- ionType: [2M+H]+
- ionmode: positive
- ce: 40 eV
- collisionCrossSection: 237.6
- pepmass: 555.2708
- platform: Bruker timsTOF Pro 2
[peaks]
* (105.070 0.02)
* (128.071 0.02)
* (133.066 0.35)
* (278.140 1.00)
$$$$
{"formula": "C15H19NO4", "smiles": "Cc1ccc(C(=O)N2CCC(O)(C(=O)O)CC2)cc1C"}
